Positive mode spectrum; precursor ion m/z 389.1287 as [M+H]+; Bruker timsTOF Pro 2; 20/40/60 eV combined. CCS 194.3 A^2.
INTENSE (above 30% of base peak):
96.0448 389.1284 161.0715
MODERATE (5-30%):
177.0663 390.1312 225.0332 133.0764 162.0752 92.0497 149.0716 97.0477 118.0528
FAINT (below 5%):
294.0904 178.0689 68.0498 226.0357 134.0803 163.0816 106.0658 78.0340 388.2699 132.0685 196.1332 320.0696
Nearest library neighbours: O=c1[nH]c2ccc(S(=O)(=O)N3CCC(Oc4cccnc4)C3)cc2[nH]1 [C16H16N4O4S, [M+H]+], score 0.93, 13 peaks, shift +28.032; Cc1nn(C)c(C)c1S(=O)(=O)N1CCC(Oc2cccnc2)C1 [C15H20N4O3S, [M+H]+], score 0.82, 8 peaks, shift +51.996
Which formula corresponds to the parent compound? C18H20N4O4S
Which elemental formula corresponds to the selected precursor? C18H21N4O4S+
What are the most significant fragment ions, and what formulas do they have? 161.0715 C9H9N2O+, 133.0764 C8H9N2+, 96.0448 C5H6NO+
What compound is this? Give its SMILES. Cn1c(=O)n(C)c2cc(S(=O)(=O)N3CCC(Oc4cccnc4)C3)ccc21
